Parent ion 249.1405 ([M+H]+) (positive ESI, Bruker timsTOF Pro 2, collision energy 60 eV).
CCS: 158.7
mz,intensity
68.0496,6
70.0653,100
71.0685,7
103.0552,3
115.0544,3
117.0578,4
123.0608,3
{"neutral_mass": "248.1325", "candidate_formulas": "C14H17FN2O (+3.0 ppm), C13H22ClFO (-4.4 ppm), C17H16N2 (+7.6 ppm); 9 CHNOPSFCl formulas within 10 ppm", "formula": "C14H17FN2O", "precursor_ion": "C14H18FN2O+", "fragments": "123.0608 C8H8F+; 117.0578 C8H7N+; 70.0653 C4H8N+; 68.0496 C4H6N+", "smiles": "O=C(C1CCCN1)N1CCc2cc(F)ccc2C1"}
